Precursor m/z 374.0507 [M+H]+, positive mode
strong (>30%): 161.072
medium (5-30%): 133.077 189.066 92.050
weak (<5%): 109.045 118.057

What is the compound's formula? C17H16BrN3O2. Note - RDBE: 11. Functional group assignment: amide, benzene ring, imidazole, aryl bromide. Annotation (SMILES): Cc1ccc(NC(=O)Cn2c(=O)n(C)c3ccccc32)c(Br)c1. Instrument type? Bruker timsTOF Pro 2. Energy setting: 20/40/60 eV combined. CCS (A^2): 173.3.
